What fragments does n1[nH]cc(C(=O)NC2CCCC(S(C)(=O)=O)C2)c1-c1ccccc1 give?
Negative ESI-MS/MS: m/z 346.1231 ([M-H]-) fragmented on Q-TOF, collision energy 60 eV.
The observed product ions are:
big peaks (above 30% of base peak): m/z 143.062; 114.047
mid-size peaks (5-30%): m/z 212.083; 115.056; 142.054
small peaks (below 5%): m/z 184.053; 78.985; 170.046
CCS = 186.1
